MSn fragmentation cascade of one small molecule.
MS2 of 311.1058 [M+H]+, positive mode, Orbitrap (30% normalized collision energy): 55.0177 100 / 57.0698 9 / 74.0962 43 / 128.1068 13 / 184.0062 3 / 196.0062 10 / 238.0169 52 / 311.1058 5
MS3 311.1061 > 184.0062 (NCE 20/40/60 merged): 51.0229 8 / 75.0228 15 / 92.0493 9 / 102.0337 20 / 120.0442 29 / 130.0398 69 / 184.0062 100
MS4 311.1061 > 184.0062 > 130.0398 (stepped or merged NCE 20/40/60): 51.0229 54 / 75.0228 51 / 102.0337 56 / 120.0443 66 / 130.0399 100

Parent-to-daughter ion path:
C14H19N2O4S+ -(C7H13NO)-> C7H6NO3S+
- What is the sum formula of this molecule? C14H18N2O4S
- What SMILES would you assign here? CC(C)CNC(=O)CCN1C(=O)c2ccccc2S1(=O)=O
